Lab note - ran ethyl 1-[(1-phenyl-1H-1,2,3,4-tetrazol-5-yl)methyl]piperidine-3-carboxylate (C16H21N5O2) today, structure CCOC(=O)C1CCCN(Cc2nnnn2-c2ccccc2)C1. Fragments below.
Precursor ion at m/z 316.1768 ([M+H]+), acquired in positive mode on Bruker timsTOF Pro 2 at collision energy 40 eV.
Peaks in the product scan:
strong (>30%): 99.0445 [C5H7O2+] 142.0871 [C7H12NO2+] 170.1182 [C9H16NO2+]
medium (5-30%): 127.0759 [C7H11O2+]
weak (<5%): 96.0811 [C6H10N+] 124.0762 [C7H10NO+]
Ion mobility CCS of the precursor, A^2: 177.5
